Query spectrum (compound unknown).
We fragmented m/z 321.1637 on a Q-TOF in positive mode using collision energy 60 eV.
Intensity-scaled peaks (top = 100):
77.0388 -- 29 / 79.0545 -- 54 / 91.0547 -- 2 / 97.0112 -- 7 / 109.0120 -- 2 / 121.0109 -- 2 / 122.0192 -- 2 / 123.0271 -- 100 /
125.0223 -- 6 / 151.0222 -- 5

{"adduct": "[M+H]+", "formula": "C17H24N2O2S", "smiles": "CC(C)C(=O)NC1CCN(C(=O)c2sccc2C2CC2)CC1"}
